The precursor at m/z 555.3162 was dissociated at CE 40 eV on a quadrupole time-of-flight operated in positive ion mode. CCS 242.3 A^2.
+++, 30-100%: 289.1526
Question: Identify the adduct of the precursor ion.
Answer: [2M+Na]+
Question: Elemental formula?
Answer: C14H22N2O3
